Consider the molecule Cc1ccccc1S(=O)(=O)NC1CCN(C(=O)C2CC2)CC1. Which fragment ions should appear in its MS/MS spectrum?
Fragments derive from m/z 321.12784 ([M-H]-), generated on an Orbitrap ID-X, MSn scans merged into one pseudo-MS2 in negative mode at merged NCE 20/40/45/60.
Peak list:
61.97053 9 NOS-
63.96219 18 O2S-
78.97333 25 HNO2S-
79.98115 10 H2NO2S-
84.04495 15 C4H6NO-
91.05528 7 C7H7-
106.06610 8 C7H8N-
116.05050 11
170.02797 71 C7H8NO2S-
196.04362 13 C9H10NO2S-
253.10148 25 C12H17N2O2S-
321.12784 100 C16H21N2O3S-
